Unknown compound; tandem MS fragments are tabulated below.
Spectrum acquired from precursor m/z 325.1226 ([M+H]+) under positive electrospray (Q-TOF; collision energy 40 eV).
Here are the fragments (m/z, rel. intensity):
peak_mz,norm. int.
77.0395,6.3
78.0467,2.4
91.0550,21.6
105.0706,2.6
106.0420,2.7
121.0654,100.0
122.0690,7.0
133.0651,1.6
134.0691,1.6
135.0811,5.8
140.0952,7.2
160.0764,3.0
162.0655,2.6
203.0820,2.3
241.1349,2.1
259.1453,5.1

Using [M+H]+, the arithmetic 325.1226 - 1.0073 gives 324.1153 Da for M.
Taking C15H20N2O4S from the 61 candidates at 10 ppm (+2.9 ppm error, RDBE 7).
So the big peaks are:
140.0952 C7H12N2O+, loss of C8H9O3S
121.0654 C8H9O+, loss of C7H12N2O3S
91.0550 C7H7+, loss of C8H14N2O4S; benzyl/tropylium
77.0395 C6H5+, loss of C9H16N2O4S; phenyl
For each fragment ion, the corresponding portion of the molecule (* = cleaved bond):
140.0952 *Cc1nnc(C(C)(C)C)o1
121.0654 *Cc1cccc(OC)c1
91.0550 *Cc1cccc(*)c1
77.0395 *c1cccc(*)c1
Verdict: COc1cccc(CS(=O)(=O)Cc2nnc(C(C)(C)C)o2)c1 (formula C15H20N2O4S).
Caveat: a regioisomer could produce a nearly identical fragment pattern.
